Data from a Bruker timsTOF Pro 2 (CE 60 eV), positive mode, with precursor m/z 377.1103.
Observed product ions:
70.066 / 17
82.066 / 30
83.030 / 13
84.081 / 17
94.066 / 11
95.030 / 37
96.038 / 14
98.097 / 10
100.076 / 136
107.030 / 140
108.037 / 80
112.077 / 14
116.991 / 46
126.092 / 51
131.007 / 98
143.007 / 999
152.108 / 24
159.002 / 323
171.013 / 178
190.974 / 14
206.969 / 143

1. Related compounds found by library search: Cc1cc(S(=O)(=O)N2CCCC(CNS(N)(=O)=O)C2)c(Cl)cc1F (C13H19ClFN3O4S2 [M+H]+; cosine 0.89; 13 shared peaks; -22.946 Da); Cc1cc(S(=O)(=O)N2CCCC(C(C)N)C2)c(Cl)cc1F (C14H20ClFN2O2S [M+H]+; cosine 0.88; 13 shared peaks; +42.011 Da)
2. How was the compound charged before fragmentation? [M+H]+
3. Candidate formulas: C16H22ClFN2O3S (+1.7 ppm), C11H26Cl2N6S2 (-1.9 ppm), C9H16F4N8O2S (-6.1 ppm), C21H22Cl2O2 (+8.9 ppm), C15H21ClF4O4 (-9.1 ppm); 143 CHNOPSFCl formulas within 10 ppm
4. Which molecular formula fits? C16H22ClFN2O3S
5. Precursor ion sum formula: C16H23ClFN2O3S+
6. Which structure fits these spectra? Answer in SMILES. O1CCN(CC2CCCN2S(=O)(=O)c2cc(C)c(F)cc2Cl)CC1
7. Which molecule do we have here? 4-{[1-(2-chloro-4-fluoro-5-methylbenzenesulfonyl)pyrrolidin-2-yl]methyl}morpholine
